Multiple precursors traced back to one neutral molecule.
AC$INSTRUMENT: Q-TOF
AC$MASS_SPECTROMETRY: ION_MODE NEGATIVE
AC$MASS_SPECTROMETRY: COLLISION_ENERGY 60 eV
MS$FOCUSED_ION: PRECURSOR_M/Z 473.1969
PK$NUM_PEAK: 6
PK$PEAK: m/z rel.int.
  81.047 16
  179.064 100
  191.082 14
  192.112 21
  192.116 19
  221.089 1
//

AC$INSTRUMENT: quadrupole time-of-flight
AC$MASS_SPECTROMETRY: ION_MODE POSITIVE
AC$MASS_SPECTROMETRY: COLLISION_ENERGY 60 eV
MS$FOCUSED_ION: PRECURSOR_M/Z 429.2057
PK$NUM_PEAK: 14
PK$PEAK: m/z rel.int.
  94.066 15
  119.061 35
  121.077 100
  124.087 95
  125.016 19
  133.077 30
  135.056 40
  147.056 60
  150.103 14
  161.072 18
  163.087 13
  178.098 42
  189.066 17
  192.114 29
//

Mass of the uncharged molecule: 428.1987 from 473.1969 as [M+HCOO]-; 428.1984 from 429.2057 as [M+H]+.
1. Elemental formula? C23H29ClN4O2
2. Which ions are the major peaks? from the [M+HCOO]- precursor, 191.082 C10H11N2O2-, 179.064 C11H12Cl-, 81.047 C4H5N2-
3. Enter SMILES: CN1C(=O)CCC(C(=O)NCC2(c3cccc(Cl)c3)CCCC2)C1c1cnn(C)c1
4. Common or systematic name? N-{[1-(3-chlorophenyl)cyclopentyl]methyl}-1-methyl-2-(1-methyl-1H-pyrazol-4-yl)-6-oxopiperidine-3-carboxamide
